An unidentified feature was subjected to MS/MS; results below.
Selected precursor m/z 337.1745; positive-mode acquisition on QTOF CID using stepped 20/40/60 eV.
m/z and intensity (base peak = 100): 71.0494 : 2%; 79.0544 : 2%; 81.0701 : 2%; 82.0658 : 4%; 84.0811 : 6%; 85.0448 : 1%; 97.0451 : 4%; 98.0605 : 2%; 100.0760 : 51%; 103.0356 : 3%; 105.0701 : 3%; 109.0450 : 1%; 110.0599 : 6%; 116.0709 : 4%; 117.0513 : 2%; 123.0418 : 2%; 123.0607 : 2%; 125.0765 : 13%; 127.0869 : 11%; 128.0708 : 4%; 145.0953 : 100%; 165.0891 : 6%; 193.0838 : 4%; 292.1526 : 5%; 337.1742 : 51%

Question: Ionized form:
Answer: [M+H]+
Question: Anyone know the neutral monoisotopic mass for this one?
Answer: 336.1661
Question: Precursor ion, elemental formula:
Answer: C15H24F3N2O3+
Question: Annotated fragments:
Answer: 165.0891 C8H12F3+, 127.0869 C6H11N2O+, 125.0765 C8H10F+, 100.0760 C5H10NO+, 84.0811 C5H10N+
Question: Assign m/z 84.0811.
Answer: C5H10N+
Question: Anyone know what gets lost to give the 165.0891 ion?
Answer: C7H12N2O3
Question: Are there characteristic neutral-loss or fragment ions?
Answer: 84.0811 = tetrahydropyridinium (piperidine type)
Question: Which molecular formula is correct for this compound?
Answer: C15H23F3N2O3
Question: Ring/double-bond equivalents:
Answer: 4
Question: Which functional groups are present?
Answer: amide; alcohol; piperidine; trifluoromethyl
Question: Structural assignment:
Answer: NC(=O)C1(O)CCCN(C(=O)CC2CCC(C(F)(F)F)CC2)C1
Question: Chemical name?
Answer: 3-hydroxy-1-{2-[4-(trifluoromethyl)cyclohexyl]acetyl}piperidine-3-carboxamide
